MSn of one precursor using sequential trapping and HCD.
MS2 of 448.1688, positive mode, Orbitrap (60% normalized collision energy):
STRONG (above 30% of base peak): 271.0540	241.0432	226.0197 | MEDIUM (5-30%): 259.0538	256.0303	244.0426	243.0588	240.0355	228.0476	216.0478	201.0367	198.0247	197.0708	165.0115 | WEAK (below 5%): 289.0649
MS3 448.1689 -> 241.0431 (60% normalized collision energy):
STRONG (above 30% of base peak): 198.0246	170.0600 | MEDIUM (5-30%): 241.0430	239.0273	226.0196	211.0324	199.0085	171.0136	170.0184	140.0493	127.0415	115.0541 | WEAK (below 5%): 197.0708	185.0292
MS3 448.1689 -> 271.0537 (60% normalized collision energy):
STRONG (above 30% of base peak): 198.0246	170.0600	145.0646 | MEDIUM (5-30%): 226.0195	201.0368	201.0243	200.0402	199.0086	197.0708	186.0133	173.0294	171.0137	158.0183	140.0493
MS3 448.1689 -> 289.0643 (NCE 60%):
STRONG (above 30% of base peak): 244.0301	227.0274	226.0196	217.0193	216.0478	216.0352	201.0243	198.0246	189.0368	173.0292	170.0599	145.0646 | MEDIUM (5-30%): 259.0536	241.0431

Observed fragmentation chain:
C25H26N3O3S+ -(C12H17NO2)-> C13H9N2OS+
C25H26N3O3S+ -(C11H15NO)-> C14H11N2O2S+
adduct: [M+H]+
formula: C25H25N3O3S
smiles: CCc1cccc(CC)c1NC(=O)Cn1cnc2scc(-c3ccc(OC)cc3)c2c1=O
